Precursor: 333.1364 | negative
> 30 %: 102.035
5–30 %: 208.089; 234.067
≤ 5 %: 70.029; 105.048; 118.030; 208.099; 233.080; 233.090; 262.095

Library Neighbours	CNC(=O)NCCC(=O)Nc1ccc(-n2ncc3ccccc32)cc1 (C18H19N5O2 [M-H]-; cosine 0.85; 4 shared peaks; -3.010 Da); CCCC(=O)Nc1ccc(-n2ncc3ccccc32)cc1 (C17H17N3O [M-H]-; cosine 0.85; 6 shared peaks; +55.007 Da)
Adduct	[M-H]-
Formula	C19H18N4O2
Precursor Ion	C19H17N4O2-
Fragments	234.067 C14H8N3O-; 208.089 C13H10N3-; 102.035 C7H4N-; 70.029 C3H4NO-
Smiles	O=C1CCC(C(=O)Nc2ccc(-n3ncc4ccccc43)cc2)CN1
Instrument	Bruker timsTOF Pro 2
Collision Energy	60 eV
Ccs	189.8
